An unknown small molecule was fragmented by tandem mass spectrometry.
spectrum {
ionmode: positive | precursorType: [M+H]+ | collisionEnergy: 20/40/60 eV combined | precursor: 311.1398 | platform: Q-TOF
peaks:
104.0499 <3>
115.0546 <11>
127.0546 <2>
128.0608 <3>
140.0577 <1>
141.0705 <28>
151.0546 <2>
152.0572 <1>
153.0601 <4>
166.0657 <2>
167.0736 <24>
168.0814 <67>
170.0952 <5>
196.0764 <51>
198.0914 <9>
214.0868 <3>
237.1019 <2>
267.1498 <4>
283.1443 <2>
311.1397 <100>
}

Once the [M+H]+ adduct is accounted for, M = 311.1398 - 1.0073 = 310.1325 Da.
My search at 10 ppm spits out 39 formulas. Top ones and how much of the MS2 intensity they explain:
C18H18N2O3 +2.5 ppm, 93%
C12H19N6O2P +5.8 ppm, 93%
C11H15FN8O2 +7.5 ppm, 92%
Fragment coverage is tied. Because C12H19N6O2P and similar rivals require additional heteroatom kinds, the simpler C18H18N2O3 is chosen (+2.5 ppm; RDBE 11).
Annotated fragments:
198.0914 C13H12NO+, loss of C5H7NO2
196.0764 C13H10NO+, loss of C5H9NO2
170.0952 C12H12N+, loss of C6H7NO3
168.0814 C12H10N+, loss of C6H9NO3
167.0736 C12H9N+, loss of C6H10NO3
Structure: Cc1nc(-c2ccccc2)ccc1C(=O)N1CCCC1C(=O)O (C18H18N2O3).
